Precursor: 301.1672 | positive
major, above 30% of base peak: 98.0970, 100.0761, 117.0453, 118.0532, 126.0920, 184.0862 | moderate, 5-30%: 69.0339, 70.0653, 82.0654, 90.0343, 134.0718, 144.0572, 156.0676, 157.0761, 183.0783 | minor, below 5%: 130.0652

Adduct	[M+H]+
Candidate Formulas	C11H23F3N4S (+1.2 ppm), C15H25ClN2O2 (-1.8 ppm), C8H22ClFN8O (+3.4 ppm), C16H20N4O2 (+4.3 ppm), C8H24N6O4S (+6.5 ppm); 25 CHNOPSFCl formulas within 10 ppm
Formula	C16H20N4O2
Smiles	CC(CC(=O)Nc1cccc2[nH]cnc12)N1CCCCC1=O
Instrument	Bruker timsTOF Pro 2
Collision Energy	60 eV
Ccs	168.3
